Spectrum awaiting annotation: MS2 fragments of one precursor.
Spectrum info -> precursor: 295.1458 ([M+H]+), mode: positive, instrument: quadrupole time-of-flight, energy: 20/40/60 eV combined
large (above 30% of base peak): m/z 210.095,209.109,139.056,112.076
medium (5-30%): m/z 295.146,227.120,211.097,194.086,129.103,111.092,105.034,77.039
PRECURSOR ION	C15H20FN2O3+
FRAGMENTS	227.120 C11H16FN2O2+; 210.095 C11H13FNO2+; 209.109 C11H14FN2O+; 194.086 C10H11FN2O+; 139.056 C8H8FO+; 129.103 C6H13N2O+; 112.076 C6H10NO+; 111.092 C6H11N2+
FORMULA	C15H19FN2O3
SMILES	COc1ccc(CC(=O)NCCNC(=O)C2CC2)cc1F
